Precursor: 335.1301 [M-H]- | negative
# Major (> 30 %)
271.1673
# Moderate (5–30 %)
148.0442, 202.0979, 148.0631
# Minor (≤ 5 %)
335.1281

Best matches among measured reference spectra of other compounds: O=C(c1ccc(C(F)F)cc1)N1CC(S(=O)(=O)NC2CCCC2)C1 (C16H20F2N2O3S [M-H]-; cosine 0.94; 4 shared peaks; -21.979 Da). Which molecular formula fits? C14H20N6O2S. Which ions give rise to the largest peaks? 148.0631 C6H6N5-, 148.0442 C5H10NO2S-. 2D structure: Cc1cc(N2CC(S(=O)(=O)NC3CCCC3)C2)n2ncnc2n1. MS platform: Bruker timsTOF Pro 2. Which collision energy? 20 eV. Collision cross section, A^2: 185.7.
